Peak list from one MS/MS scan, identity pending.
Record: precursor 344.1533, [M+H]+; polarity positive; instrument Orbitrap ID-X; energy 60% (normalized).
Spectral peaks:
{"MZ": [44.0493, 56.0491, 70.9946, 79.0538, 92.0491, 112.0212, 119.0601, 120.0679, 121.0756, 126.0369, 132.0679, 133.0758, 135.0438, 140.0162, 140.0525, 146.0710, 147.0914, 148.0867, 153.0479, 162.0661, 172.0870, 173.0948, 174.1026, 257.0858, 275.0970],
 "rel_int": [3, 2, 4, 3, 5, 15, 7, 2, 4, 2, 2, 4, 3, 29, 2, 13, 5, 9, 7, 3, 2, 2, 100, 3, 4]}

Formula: C17H21N5OS
Smiles: Cc1nc(C)c(C(=O)N(C)C2CN(c3cc4c(nn3)CCC4)C2)s1
Name: N-(1-{5H,6H,7H-cyclopenta[c]pyridazin-3-yl}azetidin-3-yl)-N,2,4-trimethyl-1,3-thiazole-5-carboxamide
